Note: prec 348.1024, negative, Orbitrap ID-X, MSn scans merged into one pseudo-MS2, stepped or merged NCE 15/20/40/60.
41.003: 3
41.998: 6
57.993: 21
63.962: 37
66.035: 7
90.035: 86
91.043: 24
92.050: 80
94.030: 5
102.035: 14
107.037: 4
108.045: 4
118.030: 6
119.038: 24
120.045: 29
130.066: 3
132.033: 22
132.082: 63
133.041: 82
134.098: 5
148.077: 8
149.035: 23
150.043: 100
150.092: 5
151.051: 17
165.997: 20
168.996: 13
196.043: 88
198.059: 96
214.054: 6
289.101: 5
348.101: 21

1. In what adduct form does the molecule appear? [M-H]-
2. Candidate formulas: C16H19N3O4S (+0.1 ppm), C15H21ClFNO5 (+1.3 ppm), C12H22ClF2NO6 (-2.0 ppm), C11H26Cl2N3O3P (+2.3 ppm), C16H17ClFN5O (-2.5 ppm); 45 CHNOPSFCl formulas within 5 ppm
3. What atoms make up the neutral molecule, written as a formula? C16H19N3O4S
4. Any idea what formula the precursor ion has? C16H18N3O4S-
5. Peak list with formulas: 198.059 C9H12NO2S-; 196.043 C9H10NO2S-; 150.043 C7H6N2O2-; 133.041 C7H5N2O-; 132.082 C9H10N-; 92.050 C6H6N-; 90.035 C6H4N-; 63.962 O2S-
6. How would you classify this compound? Benzenesulfonamides
7. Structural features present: amide, tertiary amine, benzene ring
8. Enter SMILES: CN(C)Cc1ccc(S(=O)(=O)n2ccc(C=CC(=O)NO)c2)cc1
9. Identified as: Resminostat
